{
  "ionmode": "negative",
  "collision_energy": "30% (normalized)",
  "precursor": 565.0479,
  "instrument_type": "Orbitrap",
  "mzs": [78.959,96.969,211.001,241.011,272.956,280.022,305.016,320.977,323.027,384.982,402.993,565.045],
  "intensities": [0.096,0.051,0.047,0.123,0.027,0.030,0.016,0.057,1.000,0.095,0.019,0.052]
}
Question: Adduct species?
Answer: [M-H]-
Question: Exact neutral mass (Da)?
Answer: 566.0550
Question: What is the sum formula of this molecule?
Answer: C15H24N2O17P2
Question: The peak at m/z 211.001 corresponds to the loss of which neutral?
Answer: C10H15N2O10P
Question: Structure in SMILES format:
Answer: O=c1ccn(C2OC(COP(=O)(O)OP(=O)(O)OC3OC(CO)C(O)C(O)C3O)C(O)C2O)c(=O)[nH]1
Question: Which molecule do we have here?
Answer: UDP-D-glucose
Question: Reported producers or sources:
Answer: Streptomyces hygroscopicus, Homo sapiens and others
